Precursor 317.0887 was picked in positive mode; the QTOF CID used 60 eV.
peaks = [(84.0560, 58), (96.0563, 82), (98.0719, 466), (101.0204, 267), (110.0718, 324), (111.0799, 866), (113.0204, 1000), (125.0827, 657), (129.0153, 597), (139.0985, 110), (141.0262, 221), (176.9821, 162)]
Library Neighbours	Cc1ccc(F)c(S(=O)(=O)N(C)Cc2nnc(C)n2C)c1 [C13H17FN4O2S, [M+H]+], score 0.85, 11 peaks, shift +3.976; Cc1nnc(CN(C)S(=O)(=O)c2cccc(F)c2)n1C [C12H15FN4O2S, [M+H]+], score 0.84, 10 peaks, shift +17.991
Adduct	[M+H]+
Formula	C12H14F2N4O2S
Fragments	176.9821 C6H3F2O2S+, 125.0827 C5H9N4+, 113.0204 C6H3F2+, 110.0718 C5H8N3+, 98.0719 C4H8N3+
Smiles	Cc1nnc(CN(C)S(=O)(=O)c2c(F)cccc2F)n1C
